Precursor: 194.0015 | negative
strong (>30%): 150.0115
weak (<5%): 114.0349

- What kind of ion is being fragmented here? [M-H]-
- Neutral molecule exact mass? 195.0087
- Candidate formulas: C9H6ClNO2 (+0.4 ppm), C8H6NO3P (+1.3 ppm), C7H2FN3O3 (+3.9 ppm), C5H7FNO4P (-4.6 ppm); 6 CHNOPSFCl formulas within 5 ppm
- Which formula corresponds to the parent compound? C9H6ClNO2
- Name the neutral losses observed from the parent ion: CO2 (carbon dioxide) to 150.0115
- Superclass/class: Indoles and derivatives
- Resolved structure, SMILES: O=C(O)c1cc2cc(Cl)ccc2[nH]1
- So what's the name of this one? 5-Chloroindole-2-carboxylic acid
- Which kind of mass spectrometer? Orbitrap ID-X
- Which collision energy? NCE 30
